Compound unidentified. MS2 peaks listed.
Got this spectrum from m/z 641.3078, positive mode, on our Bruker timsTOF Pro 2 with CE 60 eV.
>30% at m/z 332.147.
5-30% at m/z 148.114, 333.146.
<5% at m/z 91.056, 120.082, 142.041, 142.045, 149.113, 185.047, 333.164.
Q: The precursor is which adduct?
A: [2M+Na]+
Q: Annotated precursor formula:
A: C34H38N10NaO2+
Q: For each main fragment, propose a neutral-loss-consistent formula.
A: 332.147 C17H19N5NaO+; 148.114 C10H14N+; 120.082 C8H10N+
Q: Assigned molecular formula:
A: C17H19N5O
Q: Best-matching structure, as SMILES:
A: n1ccn2ccnc(C(=O)NCc3ccccc3N(C)CC)c12
